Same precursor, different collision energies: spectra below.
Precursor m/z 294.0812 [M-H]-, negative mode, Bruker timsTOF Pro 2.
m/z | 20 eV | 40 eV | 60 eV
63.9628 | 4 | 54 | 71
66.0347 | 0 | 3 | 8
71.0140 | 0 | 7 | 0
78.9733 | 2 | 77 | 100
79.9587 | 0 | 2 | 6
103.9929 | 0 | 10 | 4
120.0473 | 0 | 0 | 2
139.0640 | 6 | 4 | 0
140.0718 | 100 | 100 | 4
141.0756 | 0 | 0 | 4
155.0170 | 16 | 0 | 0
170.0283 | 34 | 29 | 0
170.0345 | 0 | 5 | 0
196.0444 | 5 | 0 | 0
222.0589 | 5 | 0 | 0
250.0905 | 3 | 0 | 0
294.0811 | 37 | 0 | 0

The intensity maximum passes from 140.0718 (C7H10NO2-) at low energy to 78.9733 (HNO2S-) at high energy.
Fragments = 170.0283 C7H8NO2S-; 155.0170 C7H7O2S-; 140.0718 C7H10NO2-; 103.9929 C3H4O2S-; 78.9733 HNO2S-; 63.9628 O2S-
Formula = C14H17NO4S
Smiles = O=C(O)C1CC1C1CC1NS(=O)(=O)Cc1ccccc1
